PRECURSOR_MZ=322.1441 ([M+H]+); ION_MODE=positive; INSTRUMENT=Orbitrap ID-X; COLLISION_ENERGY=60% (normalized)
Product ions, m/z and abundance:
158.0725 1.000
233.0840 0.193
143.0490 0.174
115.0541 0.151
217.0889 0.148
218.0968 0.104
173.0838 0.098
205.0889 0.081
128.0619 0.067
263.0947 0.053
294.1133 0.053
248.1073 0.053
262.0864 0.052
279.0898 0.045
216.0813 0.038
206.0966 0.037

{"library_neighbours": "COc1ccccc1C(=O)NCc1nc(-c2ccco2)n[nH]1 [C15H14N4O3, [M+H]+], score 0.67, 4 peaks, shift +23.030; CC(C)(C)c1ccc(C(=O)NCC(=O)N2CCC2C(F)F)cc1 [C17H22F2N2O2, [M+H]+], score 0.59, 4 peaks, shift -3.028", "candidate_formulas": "C12H21ClFN5O2 (+0.1 ppm), C20H19NO3 (+1.0 ppm), C14H20N5O2P (+4.2 ppm); 19 CHNOPSFCl formulas within 5 ppm", "formula": "C20H19NO3", "fragments": "233.0840 C16H11NO+, 217.0889 C16H11N+, 158.0725 C11H10O+, 143.0490 C10H7O+, 115.0541 C9H7+", "rdbe": "12", "smiles": "CCOC(=O)c1cccc(Nc2cc(OC)cc3ccccc23)c1", "name": "CDC25B-IN-1"}
